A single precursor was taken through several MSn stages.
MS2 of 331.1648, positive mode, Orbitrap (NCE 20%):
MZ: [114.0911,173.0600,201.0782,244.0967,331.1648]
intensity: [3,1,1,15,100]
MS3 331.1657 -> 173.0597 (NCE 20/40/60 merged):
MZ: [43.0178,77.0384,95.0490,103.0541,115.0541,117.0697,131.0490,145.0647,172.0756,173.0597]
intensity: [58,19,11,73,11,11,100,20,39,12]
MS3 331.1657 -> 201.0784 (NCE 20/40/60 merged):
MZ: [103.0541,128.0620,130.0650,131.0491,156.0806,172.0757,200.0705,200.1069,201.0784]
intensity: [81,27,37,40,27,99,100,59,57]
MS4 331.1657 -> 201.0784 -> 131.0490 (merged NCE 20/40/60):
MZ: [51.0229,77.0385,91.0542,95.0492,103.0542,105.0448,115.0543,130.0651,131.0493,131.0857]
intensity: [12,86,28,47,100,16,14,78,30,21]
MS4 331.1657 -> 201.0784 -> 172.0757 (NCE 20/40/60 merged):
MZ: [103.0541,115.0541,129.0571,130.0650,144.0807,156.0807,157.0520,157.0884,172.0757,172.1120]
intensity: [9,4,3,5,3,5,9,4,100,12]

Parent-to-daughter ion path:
C18H23N2O4+ -(C7H14N2O2)-> C11H9O2+
C18H23N2O4+ -(C6H12NO2)-> C12H11NO2+ -(C3H4NO)-> C9H7O+
C18H23N2O4+ -(C6H12NO2)-> C12H11NO2+ -(CHO)-> C11H10NO+
ADDUCT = [M+H]+
FORMULA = C18H22N2O4
SMILES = CC(=O)C1=C(O)C(=O)N(CCN2CCOCC2)C1c1ccccc1
